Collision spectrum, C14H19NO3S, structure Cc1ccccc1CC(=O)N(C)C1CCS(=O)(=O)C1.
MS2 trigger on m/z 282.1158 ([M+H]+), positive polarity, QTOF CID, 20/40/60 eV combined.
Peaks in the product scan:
77.039 9 C6H5+
79.055 6 C6H7+
103.055 8 C8H7+
105.070 100 C8H9+
150.059 23 C5H12NO2S+
202.123 2 C13H16NO+
